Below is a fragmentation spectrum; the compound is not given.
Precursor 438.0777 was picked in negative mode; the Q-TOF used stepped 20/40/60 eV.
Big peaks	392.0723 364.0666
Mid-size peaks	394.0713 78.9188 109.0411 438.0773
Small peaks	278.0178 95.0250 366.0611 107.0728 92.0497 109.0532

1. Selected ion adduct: [M+HCOO]-
2. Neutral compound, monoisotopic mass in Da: 393.0800
3. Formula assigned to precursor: C17H21BrN5O4-
4. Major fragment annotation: 392.0723 C16H19BrN5O2-; 109.0411 C5H5N2O-; 95.0250 C4H3N2O-; 78.9188 Br-
5. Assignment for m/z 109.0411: C5H5N2O-
6. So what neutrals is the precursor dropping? CH2O2 (formic acid from the adduct) to 392.0723
7. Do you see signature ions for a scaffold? 78.9188 = bromide
8. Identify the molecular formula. C16H20BrN5O2
9. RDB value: 9
10. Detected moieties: amide, primary amine, benzene ring, aryl bromide
11. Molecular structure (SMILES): NCCn1cc(C(=O)NC2(c3ccc(Br)cc3)CCOCC2)nn1
